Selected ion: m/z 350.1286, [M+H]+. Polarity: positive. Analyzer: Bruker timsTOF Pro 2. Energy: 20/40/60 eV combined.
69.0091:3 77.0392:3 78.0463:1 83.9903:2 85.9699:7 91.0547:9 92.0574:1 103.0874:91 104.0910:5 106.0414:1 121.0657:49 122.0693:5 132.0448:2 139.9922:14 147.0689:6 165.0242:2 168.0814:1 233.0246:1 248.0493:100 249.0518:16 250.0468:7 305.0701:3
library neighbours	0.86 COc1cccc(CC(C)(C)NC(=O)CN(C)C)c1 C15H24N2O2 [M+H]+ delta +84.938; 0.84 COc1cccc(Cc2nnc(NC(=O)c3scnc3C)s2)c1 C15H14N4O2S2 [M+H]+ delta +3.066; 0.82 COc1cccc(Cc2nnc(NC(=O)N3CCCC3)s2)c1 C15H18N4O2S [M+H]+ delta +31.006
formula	C15H19N5O3S
fragments	248.0493 C11H10N3O2S+; 139.9922 C4H2N3OS+; 121.0657 C8H9O+; 103.0874 C4H11N2O+; 91.0547 C7H7+
diagnostic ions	91.0547 = benzyl/tropylium; 77.0392 = phenyl
rdbe	9
smiles	C(c1cccc(OC)c1)c1nnc(NC(=O)NCC(=O)NCC)s1
